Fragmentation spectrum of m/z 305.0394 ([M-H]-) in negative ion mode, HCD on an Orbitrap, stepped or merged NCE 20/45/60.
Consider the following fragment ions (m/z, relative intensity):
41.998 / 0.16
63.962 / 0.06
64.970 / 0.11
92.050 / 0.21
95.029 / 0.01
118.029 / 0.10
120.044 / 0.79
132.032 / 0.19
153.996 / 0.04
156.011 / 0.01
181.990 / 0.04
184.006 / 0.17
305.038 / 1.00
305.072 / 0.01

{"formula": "C14H11FN2O3S", "smiles": "c12ccccc1NC(=O)N(Cc1ccc(F)cc1)S2(=O)=O"}
